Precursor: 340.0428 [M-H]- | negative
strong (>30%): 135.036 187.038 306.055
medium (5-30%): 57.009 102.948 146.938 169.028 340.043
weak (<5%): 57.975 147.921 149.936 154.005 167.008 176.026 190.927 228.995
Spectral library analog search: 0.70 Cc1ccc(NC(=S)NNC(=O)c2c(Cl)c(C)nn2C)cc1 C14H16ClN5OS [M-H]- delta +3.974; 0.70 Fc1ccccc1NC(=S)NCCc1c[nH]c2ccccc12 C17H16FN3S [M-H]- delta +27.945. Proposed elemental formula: C13H13ClFN5OS. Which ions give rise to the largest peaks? 187.038 C6H8ClN4O-; 169.028 C6H6ClN4-; 57.975 CNS-; 57.009 CHN2O-. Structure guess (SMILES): c1cc(F)ccc1NC(=S)NNC(=O)c1nn(C)c(C)c1Cl. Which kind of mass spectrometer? Orbitrap ID-X. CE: merged NCE 20/30/60.
